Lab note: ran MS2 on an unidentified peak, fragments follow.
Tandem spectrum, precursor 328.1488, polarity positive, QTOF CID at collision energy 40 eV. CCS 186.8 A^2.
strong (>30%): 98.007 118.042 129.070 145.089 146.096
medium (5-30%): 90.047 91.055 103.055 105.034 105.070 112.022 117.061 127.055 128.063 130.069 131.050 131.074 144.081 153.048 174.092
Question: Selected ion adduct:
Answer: [M+H]+
Question: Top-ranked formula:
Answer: C18H21N3OS
Question: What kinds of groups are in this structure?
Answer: amide; tertiary amine; benzene ring; thiazole
Question: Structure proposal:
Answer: O=C(NC1CC1)c1ccc(CN(Cc2cncs2)C2CC2)cc1
